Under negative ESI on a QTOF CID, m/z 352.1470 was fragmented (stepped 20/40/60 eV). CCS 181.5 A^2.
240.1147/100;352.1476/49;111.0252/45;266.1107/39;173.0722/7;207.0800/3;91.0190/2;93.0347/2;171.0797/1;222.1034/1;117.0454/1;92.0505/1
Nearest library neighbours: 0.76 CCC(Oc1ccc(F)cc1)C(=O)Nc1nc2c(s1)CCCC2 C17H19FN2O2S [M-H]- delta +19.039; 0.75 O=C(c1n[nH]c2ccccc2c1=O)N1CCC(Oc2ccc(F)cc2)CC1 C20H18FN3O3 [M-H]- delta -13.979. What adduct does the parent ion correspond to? [M-H]-. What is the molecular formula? C20H20FN3O2. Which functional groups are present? amide, benzene ring, pyrazole, aryl fluoride. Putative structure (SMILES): Cc1cnn(-c2ccccc2)c1NC(=O)C(C)(C)Oc1ccc(F)cc1.
